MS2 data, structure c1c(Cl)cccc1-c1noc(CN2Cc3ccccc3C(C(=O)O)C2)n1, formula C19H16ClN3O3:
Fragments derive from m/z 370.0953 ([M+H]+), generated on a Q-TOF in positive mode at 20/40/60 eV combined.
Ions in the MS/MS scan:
m/z | Intensität | Zuordnung
----- | ----- | -----
103.0548 | 0.059 | C8H7+
115.0547 | 0.033 | C9H7+
117.0705 | 0.040 | C9H9+
130.0657 | 0.080 | C9H8N+
131.0575 | 0.022 | 
132.0814 | 0.167 | C9H10N+
144.0815 | 0.028 | C10H10N+
162.0921 | 0.080 | C10H12NO+
190.0873 | 1.000 | C11H12NO2+
370.0962 | 0.029 | C19H17ClN3O3+
